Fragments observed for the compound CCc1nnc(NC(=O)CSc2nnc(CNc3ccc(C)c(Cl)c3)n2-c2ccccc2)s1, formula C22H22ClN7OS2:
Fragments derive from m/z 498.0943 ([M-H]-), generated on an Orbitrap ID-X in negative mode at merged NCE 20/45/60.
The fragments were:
57.9751 100.0
117.0452 22.5
128.0281 15.7
153.0232 13.3
176.0278 37.8
189.0358 11.5
329.0625 29.8
498.0949 18.8
